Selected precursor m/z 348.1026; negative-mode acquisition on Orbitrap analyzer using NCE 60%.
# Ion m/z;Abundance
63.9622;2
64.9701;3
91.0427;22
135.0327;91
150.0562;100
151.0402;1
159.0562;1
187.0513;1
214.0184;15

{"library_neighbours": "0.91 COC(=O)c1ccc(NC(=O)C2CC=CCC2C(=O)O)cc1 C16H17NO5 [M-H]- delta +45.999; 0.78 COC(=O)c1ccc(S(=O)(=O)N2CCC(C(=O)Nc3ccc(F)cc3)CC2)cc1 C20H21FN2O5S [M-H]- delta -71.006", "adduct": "[M-H]-", "neutral_mass": "349.1096", "candidate_formulas": "C16H19N3O4S (+0.7 ppm), C13H23ClF3NO2S (+2.5 ppm), C13H26ClF2NOS2 (-3.9 ppm); 46 CHNOPSFCl formulas within 5 ppm", "formula": "C16H19N3O4S", "precursor_ion": "C16H18N3O4S-", "fragments": "214.0184 C8H8NO4S-; 91.0427 C6H5N-", "smiles": "c1nn2c(c1CNS(=O)(=O)c1ccc(C(=O)OC)cc1)CCCC2"}
